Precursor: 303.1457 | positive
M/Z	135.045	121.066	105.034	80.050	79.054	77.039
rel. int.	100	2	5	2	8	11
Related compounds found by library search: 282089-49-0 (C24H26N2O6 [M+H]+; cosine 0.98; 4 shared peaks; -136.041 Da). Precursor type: [M+H]+. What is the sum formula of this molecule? C15H18N4O3. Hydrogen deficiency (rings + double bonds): 9. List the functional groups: methoxy, tertiary amine, benzene ring, pyrrolidine. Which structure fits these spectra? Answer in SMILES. COC1CN(Cc2cccc3c2OCO3)CC1c1c[nH]nn1. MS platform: Bruker timsTOF Pro 2. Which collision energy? 40 eV. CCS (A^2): 166.6.
